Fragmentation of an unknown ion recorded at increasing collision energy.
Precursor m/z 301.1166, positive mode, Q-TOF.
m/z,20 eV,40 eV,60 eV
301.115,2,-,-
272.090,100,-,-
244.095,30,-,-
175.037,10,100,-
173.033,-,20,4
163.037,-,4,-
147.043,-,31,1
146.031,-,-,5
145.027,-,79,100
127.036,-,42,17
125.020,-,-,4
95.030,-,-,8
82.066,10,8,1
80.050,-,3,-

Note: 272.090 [C13H13F3NO2+] is the top peak at low CE, replaced by 145.027 [C7H4F3+] once the energy is high.
- Which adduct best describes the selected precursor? [M+H]+
- Top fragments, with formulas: 272.090 C13H13F3NO2+, 244.095 C12H13F3NO+, 175.037 C8H6F3O+, 147.043 C7H6F3+, 145.027 C7H4F3+, 82.066 C5H8N+
- Assigned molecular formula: C14H15F3N2O2
- Any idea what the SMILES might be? O=C(COc1cccc(C(F)(F)F)c1)NC1C2CNCC21
